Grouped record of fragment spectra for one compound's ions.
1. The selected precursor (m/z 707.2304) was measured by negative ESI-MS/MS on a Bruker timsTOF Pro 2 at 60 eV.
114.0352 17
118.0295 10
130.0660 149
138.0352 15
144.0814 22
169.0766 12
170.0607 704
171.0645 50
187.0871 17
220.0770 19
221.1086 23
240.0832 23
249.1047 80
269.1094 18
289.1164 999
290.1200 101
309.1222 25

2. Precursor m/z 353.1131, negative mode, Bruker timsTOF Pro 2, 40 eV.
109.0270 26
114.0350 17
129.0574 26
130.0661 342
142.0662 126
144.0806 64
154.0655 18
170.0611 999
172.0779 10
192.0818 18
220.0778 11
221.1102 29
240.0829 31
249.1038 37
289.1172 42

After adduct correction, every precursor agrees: 354.1188 from 707.2304 as [2M-H]-, 354.1204 from 353.1131 as [M-H]-.
FORMULA: C17H17F3N2O3
FRAGMENTS: from the [M-H]- precursor, 249.1038 C16H13N2O-; 170.0611 C11H8NO-; 144.0806 C10H10N-; 142.0662 C10H8N-; 130.0661 C9H8N-
SMILES: Cc1cc2ccccc2n1CC(=O)N1CCC(C(=O)O)(C(F)(F)F)C1
